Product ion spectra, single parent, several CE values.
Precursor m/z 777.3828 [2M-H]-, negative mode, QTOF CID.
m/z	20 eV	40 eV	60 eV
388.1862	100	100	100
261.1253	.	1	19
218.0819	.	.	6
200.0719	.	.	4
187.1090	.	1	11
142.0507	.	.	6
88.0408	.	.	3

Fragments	388.1862 C20H26N3O5-, 261.1253 C14H17N2O3-, 187.1090 C8H15N2O3-
Formula	C20H27N3O5
Smiles	CN(CC(=O)O)CC1CN(C(=O)C2CC(=O)N(Cc3ccccc3)C2)CCO1
